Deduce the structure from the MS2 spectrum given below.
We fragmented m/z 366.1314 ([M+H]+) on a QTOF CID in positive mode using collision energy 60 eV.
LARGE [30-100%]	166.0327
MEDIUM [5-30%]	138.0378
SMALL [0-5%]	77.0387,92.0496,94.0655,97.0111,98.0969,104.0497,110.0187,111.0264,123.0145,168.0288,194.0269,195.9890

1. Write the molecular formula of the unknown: C17H23N3O2S2
2. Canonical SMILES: C1CCCCCN1C(=O)CSc1nc2sc(C)c(C)c2c(=O)n1C
